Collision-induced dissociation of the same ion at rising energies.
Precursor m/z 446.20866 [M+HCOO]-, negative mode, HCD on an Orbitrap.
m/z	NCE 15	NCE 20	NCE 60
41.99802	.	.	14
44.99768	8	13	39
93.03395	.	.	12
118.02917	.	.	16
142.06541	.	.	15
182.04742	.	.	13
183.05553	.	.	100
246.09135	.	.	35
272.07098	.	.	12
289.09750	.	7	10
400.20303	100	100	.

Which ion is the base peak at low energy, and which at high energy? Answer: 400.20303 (C25H26N3O2-) and 183.05553 (C11H7N2O-), respectively.
Which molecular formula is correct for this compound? C25H27N3O2. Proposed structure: c1c(C(=O)NC2CC3(CCN(C)CC3)Oc3ccccc32)c(C)nc2ccccc12.
